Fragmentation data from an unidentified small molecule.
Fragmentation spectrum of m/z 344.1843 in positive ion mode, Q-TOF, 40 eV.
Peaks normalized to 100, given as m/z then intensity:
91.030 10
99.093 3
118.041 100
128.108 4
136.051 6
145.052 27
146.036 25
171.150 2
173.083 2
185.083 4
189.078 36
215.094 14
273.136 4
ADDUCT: [M+H]+
FORMULA: C16H21N7O2
SMILES: C1(CN2CCN(C(=O)c3ccc(-n4cnnn4)cn3)CC2)CCOC1
